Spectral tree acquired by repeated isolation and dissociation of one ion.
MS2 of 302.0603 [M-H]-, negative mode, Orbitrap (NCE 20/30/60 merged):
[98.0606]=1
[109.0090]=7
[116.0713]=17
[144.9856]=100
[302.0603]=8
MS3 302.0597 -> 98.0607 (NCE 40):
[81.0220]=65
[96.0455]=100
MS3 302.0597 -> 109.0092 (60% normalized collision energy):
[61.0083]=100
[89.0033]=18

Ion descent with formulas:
C13H14ClFNO4- -(C8H6ClFO3)-> C5H8NO-
C13H14ClFNO4- -(C7H12ClNO3)-> C6H2FO-
{"formula": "C13H15ClFNO4", "smiles": "CN(CCCC(=O)O)C(=O)COc1ccc(F)cc1Cl"}
